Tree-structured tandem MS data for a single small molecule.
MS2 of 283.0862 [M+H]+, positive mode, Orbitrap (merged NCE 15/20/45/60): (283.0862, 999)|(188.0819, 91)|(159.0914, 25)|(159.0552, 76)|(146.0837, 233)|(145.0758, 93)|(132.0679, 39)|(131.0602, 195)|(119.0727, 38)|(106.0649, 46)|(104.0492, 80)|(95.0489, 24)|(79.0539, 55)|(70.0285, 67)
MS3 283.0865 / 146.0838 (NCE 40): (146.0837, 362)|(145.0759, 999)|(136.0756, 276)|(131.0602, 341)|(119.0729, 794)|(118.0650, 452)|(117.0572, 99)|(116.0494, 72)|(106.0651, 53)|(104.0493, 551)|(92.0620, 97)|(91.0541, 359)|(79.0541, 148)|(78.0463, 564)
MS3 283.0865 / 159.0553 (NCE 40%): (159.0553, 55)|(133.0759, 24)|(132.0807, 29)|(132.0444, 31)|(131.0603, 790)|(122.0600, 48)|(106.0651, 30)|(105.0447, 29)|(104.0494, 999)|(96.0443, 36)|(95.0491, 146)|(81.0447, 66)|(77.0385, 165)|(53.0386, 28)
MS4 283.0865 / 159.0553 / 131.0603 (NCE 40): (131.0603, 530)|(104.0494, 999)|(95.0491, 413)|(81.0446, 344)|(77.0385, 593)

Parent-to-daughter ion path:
C11H15N4O3S+, minus C2H8N2O2S gives C9H7N2O+, minus CO gives C8H7N2+
Q: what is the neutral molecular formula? C11H14N4O3S
Structure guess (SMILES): C(=O)(NCCS(N)(=O)=O)c1ccc2cncn2c1C
